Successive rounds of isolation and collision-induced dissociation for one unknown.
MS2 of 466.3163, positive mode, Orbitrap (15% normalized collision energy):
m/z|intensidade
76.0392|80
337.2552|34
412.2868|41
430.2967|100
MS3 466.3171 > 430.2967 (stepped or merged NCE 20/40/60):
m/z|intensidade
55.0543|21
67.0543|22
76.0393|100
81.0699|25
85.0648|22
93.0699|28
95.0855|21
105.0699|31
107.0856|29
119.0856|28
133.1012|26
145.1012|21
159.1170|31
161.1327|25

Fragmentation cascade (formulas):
C26H44NO6+ -(H4O2)-> C26H40NO4+
ADDUCT	[M+H]+
FORMULA	C26H43NO6
SMILES	CC(CCC(=O)NCC(=O)O)C1CCC2C3C(O)C(O)C4CC(O)CCC4(C)C3CCC12C
NAME	Gly-beta-MCA
